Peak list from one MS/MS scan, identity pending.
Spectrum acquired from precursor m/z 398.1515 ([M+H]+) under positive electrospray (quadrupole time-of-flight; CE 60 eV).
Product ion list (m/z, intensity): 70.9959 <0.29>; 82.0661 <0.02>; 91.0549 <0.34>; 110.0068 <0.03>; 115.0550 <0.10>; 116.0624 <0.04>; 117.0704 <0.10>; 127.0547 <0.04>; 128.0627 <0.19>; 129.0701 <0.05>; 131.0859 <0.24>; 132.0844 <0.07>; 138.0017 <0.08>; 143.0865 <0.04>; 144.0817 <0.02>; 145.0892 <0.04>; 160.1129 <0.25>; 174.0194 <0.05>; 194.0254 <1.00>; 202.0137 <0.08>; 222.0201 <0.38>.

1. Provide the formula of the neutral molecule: C19H22F3N3OS
2. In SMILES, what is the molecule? c1ccccc1C1CCNCC1NC(=O)Cc1csc(CCC(F)(F)F)n1
3. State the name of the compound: rac-N-[(3R,4S)-4-phenylpiperidin-3-yl]-2-[2-(3,3,3-trifluoropropyl)-1,3-thiazol-4-yl]acetamide
